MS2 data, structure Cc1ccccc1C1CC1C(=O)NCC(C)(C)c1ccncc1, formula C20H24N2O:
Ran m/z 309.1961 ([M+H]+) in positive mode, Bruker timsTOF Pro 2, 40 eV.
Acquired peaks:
INTENSE [> 30 %]: 122.0970 [C8H12N+] 106.0658 [C7H8N+] 159.0810 [C11H11O+] 121.0892 [C8H11N+] 131.0862 [C10H11+] 141.0704 [C11H9+] 144.0576 [C10H8O+] 134.0970 [C9H12N+]
